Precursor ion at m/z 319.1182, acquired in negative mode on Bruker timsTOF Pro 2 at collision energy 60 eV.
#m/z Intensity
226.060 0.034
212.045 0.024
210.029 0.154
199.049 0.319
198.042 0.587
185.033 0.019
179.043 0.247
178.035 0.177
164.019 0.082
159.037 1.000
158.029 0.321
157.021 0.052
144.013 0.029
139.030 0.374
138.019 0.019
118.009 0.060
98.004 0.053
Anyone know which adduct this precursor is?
[M-H]-
State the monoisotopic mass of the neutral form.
320.1249
Fragment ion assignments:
199.049 C9H6F3N2-, 198.042 C9H5F3N2-, 159.037 C9H4FN2-, 158.029 C9H3FN2-, 139.030 C9H3N2-
Composition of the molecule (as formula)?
C16H15F3N4
List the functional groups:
tertiary amine, benzene ring, pyridine, imidazole, trifluoromethyl
Which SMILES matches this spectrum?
CN(Cc1ccncc1)Cc1nc2cc(C(F)(F)F)ccc2[nH]1
